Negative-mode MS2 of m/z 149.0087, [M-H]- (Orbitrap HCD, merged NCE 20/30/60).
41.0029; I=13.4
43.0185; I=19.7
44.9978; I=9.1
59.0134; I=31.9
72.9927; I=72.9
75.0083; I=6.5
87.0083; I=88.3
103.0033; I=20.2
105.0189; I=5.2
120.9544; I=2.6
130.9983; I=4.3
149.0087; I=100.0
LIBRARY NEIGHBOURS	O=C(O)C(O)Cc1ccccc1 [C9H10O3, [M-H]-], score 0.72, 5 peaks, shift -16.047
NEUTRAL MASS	150.0164
FORMULA	C4H6O6
FRAGMENTS	87.0083 C3H3O3-; 72.9927 C2HO3-; 59.0134 C2H3O2-
DIAGNOSTIC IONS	59.0134 = acetate or sugar cross-ring ion
NP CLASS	Fatty acids / Fatty Acids and Conjugates / Hydroxy fatty acids
SMILES	O=C(O)C(O)C(O)C(=O)O
NAME	Tartaric acid
REPORTED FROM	Punica granatum, Vitis vinifera, Tamarindus indica, Phaseolus vulgaris, among others
